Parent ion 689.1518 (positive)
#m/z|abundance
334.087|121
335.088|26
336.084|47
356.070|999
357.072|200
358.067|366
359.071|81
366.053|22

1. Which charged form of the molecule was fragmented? [2M+Na]+
2. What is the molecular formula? C14H20ClNO4S
3. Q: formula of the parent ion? C28H40Cl2N2NaO8S2+
4. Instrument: Bruker timsTOF Pro 2
5. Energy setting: 40 eV
6. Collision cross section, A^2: 251.2
